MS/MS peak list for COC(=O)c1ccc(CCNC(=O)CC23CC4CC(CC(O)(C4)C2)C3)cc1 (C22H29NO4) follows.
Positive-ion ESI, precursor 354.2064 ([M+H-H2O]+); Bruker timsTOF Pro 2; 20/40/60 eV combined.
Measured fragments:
mz <- c(77.0387, 91.0547, 93.0704, 103.0549, 105.0704, 131.0499, 133.1020, 148.0764, 149.1331, 163.0761, 180.1025, 206.0814, 266.1180, 322.1802, 354.2067)
intensity <- c(24, 43, 39, 31, 30, 93, 45, 13, 23, 27, 14, 13, 20, 17, 100)
ann <- c("C6H5+", "C7H7+", "C7H9+", "C8H7+", "C8H9+", "C9H7O+", "C10H13+", "C9H10NO+", "C11H17+", "C10H11O2+", "C10H14NO2+", "C11H12NO3+", NA, "C21H24NO2+", "C22H28NO3+")
Ion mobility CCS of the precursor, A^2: 185.5
